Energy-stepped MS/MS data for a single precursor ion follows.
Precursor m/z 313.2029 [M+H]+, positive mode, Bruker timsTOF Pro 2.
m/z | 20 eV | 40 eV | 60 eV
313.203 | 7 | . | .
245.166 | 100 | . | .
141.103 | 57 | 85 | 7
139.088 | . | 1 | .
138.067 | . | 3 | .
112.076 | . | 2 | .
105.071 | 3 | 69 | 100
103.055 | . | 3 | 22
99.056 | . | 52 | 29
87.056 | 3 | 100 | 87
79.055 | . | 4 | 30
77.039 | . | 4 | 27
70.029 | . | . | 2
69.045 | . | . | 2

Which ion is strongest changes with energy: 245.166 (C15H21N2O+) at the low end, 105.071 (C8H9+) at the high end.
- Suggest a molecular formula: C18H24N4O
- Predicted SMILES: CC(c1ccccc1)N(CC1CC1)C(=O)NCCn1ccnc1
